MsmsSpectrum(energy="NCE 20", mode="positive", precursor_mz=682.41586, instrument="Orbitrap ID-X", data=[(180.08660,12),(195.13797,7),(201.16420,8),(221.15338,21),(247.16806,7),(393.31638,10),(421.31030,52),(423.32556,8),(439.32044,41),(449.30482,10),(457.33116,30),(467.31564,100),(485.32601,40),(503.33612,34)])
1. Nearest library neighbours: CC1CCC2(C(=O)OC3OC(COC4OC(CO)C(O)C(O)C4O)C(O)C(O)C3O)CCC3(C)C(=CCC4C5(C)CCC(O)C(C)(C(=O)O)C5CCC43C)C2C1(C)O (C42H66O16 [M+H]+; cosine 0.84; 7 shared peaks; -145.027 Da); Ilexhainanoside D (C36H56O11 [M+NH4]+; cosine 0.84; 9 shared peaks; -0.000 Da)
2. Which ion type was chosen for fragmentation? [M+NH4]+
3. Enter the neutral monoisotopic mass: 664.3823
4. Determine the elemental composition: C36H56O11
5. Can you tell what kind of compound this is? Terpene glycosides
6. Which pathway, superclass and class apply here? Terpenoids / Triterpenoids
7. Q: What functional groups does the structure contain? carboxylic acid, ester, alcohol, glycoside
8. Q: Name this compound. Ilexsaponin A1
9. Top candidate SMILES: CC1CCC2(C(=O)OC3OC(CO)C(O)C(O)C3O)CCC3(C)C(=CCC4C5(C)CCC(O)C(C)(C(=O)O)C5CCC43C)C2C1(C)O
10. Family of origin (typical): Aquifoliaceae
